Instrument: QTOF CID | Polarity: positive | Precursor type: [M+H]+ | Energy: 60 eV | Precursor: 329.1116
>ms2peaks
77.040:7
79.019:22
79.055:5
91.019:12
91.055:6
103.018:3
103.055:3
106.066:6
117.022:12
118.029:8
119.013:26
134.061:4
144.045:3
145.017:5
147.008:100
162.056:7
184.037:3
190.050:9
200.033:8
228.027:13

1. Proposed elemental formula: C15H15F3N2O3
2. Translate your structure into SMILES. C=CCN(CC(F)(F)F)C(=O)c1ccc2c(c1)C(=O)NCCO2
